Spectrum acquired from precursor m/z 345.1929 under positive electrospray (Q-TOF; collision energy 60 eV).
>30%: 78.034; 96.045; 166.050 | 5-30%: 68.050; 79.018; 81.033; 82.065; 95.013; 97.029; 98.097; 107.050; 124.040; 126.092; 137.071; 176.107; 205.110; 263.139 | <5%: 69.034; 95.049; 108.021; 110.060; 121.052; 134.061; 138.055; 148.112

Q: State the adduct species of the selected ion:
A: [M+H]+
Q: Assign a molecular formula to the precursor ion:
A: C18H25N4O3+
Q: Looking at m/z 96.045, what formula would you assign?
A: C5H6NO+
Q: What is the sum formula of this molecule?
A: C18H24N4O3
Q: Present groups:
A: amide, piperidine, furan, pyrazole
Q: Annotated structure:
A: CC(=O)NCc1ccc(C(=O)N2CCCCC2Cn2cc(C)cn2)o1
Q: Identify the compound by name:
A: N-[(5-{2-[(4-methyl-1H-pyrazol-1-yl)methyl]piperidine-1-carbonyl}furan-2-yl)methyl]acetamide
